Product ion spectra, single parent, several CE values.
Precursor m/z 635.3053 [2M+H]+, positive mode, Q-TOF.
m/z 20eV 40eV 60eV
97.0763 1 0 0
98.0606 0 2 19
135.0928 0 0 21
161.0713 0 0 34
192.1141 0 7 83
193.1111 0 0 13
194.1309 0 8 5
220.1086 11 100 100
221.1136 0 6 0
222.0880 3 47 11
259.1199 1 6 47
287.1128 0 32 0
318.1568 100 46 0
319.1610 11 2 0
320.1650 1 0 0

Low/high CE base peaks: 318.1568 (C15H20N5O3+) / 220.1086 (C11H14N3O2+).
Q: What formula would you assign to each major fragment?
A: 318.1568 C15H20N5O3+; 287.1128 C14H15N4O3+; 259.1199 C13H15N4O2+; 222.0880 C10H12N3O3+; 220.1086 C11H14N3O2+; 192.1141 C10H14N3O+; 161.0713 C9H9N2O+; 135.0928 C8H11N2+
Q: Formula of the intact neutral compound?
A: C15H19N5O3
Q: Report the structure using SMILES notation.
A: Cc1c(C2C(C(=O)NCc3ccno3)CC(=O)N2C)cnn1C
Q: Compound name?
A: (2S,3S)-2-(1,5-dimethyl-1H-pyrazol-4-yl)-1-methyl-N-[(1,2-oxazol-5-yl)methyl]-5-oxopyrrolidine-3-carboxamide
